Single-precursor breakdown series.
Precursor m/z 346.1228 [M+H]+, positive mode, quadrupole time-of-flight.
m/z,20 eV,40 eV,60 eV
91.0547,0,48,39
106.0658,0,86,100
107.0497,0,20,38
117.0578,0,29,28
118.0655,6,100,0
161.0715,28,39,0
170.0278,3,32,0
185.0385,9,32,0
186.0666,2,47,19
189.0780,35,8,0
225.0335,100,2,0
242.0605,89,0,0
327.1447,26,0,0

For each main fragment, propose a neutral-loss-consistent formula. 170.0278 C7H8NO2S+; 161.0715 C9H9N2O+; 118.0655 C8H8N+; 117.0578 C8H7N+; 106.0658 C7H8N+; 91.0547 C7H7+. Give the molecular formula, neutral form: C17H19N3O3S. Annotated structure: NS(=O)(=O)c1ccc(CNC(=O)N2CCC2c2ccccc2)cc1.
